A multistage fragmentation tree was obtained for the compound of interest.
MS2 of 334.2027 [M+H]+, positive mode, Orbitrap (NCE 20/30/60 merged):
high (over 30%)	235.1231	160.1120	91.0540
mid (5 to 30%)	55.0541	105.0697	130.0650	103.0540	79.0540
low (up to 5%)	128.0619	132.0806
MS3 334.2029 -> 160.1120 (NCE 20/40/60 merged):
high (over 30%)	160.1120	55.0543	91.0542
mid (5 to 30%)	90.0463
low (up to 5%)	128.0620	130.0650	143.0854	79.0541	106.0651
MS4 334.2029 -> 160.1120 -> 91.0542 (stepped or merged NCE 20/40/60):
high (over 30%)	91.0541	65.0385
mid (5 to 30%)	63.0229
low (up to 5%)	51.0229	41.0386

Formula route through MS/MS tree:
C20H24N5+ -(C9H10N4)-> C11H14N+ -(C4H7N)-> C7H7+
{"formula": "C20H23N5", "name": "N-benzylidene-N-{1-[1-(2,6-dimethylphenyl)-1H-tetraazol-5-yl]-1-methylpropyl}amine", "smiles": "CCC(C)(N=Cc1ccccc1)c1nnnn1-c1c(C)cccc1C"}
